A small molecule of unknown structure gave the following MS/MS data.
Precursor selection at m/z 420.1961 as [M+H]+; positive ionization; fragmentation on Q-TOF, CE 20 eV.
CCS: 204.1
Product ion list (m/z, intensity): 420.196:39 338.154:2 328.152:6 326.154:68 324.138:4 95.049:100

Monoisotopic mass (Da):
419.1879
Peak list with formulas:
326.154 C15H24N3O3S+, 324.138 C15H22N3O3S+, 95.049 C6H7O+
Composition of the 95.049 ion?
C6H7O+
Which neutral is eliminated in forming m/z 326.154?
C6H6O
Determine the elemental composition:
C21H29N3O4S
Detected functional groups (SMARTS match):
amide; tertiary amine; sulfonamide; benzene ring; furan
SMILES:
CC(=O)N1c2ccc(S(=O)(=O)N(CCN(C)C)Cc3ccc(C)o3)cc2CC1C
